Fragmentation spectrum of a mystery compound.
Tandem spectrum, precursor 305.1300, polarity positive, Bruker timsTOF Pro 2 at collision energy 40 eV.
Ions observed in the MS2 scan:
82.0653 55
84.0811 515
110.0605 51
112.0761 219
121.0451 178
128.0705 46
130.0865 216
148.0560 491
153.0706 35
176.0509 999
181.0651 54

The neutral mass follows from [M+H]+ as 305.1300 - 1.0073 = 304.1227 Da.
Mass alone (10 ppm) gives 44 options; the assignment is C16H17FN2O3, error +1.3 ppm, RDBE 9.
Fragment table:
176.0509 C10H7FNO+, loss of C6H11NO2
148.0560 C9H7FN+, loss of C7H11NO3
130.0865 C6H12NO2+, loss of C10H6FNO
112.0761 C6H10NO+, loss of C10H8FNO2
84.0811 C5H10N+, loss of C11H8FNO3
In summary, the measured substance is Cc1ccc(F)c2[nH]c(C(=O)N3CCC(C)(C(=O)O)C3)cc12, of composition C16H17FN2O3.
